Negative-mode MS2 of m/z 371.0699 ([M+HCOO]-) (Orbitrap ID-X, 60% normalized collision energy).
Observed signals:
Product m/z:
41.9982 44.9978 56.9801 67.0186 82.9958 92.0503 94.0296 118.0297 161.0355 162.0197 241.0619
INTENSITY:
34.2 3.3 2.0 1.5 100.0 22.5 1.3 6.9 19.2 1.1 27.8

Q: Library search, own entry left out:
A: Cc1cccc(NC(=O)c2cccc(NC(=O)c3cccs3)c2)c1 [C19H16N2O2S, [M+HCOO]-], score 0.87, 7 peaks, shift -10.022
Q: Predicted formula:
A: C17H14N2O3S
Q: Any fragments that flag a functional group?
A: 41.9982 = cyanate
Q: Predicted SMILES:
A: O=C(NCc1ccco1)c1cccc(NC(=O)c2cccs2)c1
Q: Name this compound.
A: N-(3-{[(2-furylmethyl)amino]carbonyl}phenyl)-2-thiophenecarboxamide
